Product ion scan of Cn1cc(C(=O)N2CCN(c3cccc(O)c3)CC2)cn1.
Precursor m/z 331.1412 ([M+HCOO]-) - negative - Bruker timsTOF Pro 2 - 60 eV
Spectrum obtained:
81.045[24],92.026[4],93.035[11],107.037[3],107.050[15],108.045[44],118.028[8],120.045[68],122.061[4],132.047[15],134.025[8],134.060[100],144.045[3],146.062[9],150.070[2],160.077[2],173.073[5],175.094[3],177.103[13],228.077[3]
